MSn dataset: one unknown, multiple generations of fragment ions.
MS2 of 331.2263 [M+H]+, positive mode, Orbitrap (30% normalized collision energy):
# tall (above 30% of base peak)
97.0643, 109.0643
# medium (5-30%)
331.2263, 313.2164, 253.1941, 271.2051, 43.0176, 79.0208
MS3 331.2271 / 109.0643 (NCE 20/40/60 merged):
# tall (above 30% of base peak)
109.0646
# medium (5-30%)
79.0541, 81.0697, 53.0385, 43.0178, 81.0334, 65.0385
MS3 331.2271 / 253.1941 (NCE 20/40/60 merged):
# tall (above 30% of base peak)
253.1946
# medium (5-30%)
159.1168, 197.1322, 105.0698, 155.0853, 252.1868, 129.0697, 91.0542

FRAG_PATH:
C21H31O3+, minus C14H22O2 gives C7H9O+
C21H31O3+, minus C2H6O3 gives C19H25+
- Predicted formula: C21H30O3
- Likely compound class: Pregnane steroids
- Any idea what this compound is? hydroxyprogesterone
- Output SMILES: CC(=O)C1(O)CCC2C3CCC4=CC(=O)CCC4(C)C3CCC21C
